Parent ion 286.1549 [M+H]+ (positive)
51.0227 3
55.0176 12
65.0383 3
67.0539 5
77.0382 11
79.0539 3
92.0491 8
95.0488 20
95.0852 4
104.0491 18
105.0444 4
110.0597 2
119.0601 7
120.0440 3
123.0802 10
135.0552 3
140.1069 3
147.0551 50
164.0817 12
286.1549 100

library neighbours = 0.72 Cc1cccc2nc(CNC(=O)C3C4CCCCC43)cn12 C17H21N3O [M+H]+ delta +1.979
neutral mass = 285.1477
formula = C16H19N3O2
diagnostic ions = 77.0382 = phenyl
groups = amide, benzene ring
smiles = Nc1noc2cc(CNC(=O)C3CC34CCCC4)ccc12
instrument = Orbitrap ID-X
collision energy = stepped or merged NCE 15/20/30/60
